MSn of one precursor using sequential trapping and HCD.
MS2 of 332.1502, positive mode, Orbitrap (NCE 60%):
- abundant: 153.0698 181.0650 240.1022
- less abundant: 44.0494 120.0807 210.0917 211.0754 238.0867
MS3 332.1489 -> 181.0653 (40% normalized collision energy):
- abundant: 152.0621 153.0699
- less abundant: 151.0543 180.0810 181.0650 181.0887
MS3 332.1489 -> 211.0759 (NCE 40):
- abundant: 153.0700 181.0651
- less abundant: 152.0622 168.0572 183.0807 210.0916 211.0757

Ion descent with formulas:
C18H22NO5+ -(C5H13NO4)-> C13H9O+
C18H22NO5+ -(C4H11NO3)-> C14H11O2+
Precursor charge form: [M+H]+. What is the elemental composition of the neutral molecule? C18H21NO5. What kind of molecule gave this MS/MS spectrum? Alkaloids and derivatives > Amaryllidaceae alkaloids > Tazettine-type amaryllidaceae alkaloids. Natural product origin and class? Alkaloids > Tyrosine alkaloids. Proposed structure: COC1C=CC23c4cc5c(cc4COC2(O)CN(C)C3C1)OCO5. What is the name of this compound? Tazettine.
